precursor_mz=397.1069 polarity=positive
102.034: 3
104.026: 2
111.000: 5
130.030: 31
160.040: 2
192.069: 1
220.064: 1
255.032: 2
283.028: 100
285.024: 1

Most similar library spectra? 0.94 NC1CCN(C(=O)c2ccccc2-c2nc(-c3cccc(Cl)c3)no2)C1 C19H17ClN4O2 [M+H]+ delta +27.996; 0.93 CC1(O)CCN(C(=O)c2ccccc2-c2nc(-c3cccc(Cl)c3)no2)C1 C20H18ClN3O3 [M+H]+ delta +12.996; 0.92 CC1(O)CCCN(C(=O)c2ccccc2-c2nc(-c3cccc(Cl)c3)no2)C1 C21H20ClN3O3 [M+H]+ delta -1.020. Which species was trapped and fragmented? [M+H]+. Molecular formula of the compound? C20H17ClN4O3. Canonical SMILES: c1(-c2cccc(Cl)c2)noc(-c2ccccc2C(=O)N2CC(C(=O)NC)C2)n1. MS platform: Bruker timsTOF Pro 2. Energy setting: 40 eV. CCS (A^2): 186.3.
